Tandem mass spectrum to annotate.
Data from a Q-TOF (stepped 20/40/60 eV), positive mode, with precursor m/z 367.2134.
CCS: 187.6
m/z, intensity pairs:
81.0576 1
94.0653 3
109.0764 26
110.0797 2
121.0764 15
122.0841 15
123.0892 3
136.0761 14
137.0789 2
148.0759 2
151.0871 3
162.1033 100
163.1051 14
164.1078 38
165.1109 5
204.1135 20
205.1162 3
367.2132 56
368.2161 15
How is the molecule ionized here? [M+H]+
Formula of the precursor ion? C21H27N4O2+
Which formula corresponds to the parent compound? C21H26N4O2
Suggested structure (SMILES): COc1ccc2c(c1)CCCN2C(=O)CCc1c(C)nn(CCC#N)c1C
Identify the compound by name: 3-{4-[3-(6-methoxy-1,2,3,4-tetrahydroquinolin-1-yl)-3-oxopropyl]-3,5-dimethyl-1H-pyrazol-1-yl}propanenitrile
